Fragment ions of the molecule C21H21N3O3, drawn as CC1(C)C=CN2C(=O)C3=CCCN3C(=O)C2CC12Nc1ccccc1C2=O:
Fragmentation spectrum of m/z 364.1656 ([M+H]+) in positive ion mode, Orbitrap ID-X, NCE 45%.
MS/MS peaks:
123.0550 <3>(C6H7N2O+) 124.0390 <2>(C6H6NO2+) 184.0757 <3>(C12H10NO+) 196.1119 <4>(C14H14N+) 198.0911 <100>(C13H12NO+) 210.0552 <3>(C13H8NO2+) 212.1069 <16>(C14H14NO+) 213.1148 <17>(C14H15NO+) 214.1226 <6>(C14H16NO+) 224.1071 <8>(C15H14NO+) 226.1228 <3>(C15H16NO+) 252.1021 <24>(C16H14NO2+) 267.1126 <11>(C16H15N2O2+) 290.0922 <3>(C17H12N3O2+) 308.1032 <9>(C17H14N3O3+) 364.1653 <8>(C21H22N3O3+)
